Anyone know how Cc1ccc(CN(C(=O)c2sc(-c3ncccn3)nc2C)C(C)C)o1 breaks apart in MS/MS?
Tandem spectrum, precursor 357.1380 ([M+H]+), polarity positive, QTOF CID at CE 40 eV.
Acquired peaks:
178.044 100 C8H8N3S+
263.097 53 C12H15N4OS+
204.023 34 C9H6N3OS+
95.050 28 C6H7O+
221.050 25 C9H9N4OS+
176.029 9 C8H6N3S+
180.040 5
261.081 5 C12H13N4OS+
247.065 5 C11H11N4OS+
265.095 3
106.041 3
233.050 3 C10H9N4OS+
206.022 2
CCS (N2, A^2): 182.0
